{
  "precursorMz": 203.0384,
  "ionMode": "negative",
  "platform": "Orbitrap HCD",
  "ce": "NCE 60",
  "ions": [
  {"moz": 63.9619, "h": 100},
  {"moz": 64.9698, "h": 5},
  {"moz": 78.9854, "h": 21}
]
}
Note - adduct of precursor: [M-H]-. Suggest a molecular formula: C8H12O4S. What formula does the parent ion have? C8H11O4S-. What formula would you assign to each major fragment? 78.9854 CH3O2S-, 64.9698 HO2S-, 63.9619 O2S-. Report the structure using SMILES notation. O=S1(=O)CCC2(C(=O)O)CCC1C2.
